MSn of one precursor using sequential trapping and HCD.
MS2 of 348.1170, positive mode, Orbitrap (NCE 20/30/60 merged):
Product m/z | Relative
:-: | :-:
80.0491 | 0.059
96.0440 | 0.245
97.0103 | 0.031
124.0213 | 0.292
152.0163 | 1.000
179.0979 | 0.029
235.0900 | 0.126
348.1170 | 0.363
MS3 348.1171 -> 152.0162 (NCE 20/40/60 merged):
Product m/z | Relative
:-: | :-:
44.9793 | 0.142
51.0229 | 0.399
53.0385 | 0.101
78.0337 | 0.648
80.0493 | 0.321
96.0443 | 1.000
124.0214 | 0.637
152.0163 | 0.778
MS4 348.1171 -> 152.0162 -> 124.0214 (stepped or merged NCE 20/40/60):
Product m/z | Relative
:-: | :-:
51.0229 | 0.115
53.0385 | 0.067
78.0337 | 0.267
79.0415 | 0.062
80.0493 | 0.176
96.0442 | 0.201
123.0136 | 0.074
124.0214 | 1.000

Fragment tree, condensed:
C17H19FN3O2S+ -(C10H13FN2O)-> C7H6NOS+ -(CO)-> C6H6NS+
Question: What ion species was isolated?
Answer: [M+H]+
Question: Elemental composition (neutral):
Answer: C17H18FN3O2S
Question: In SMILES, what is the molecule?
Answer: n1cccc(C(=O)N2CCC(COc3ccc(F)cn3)C2)c1SC
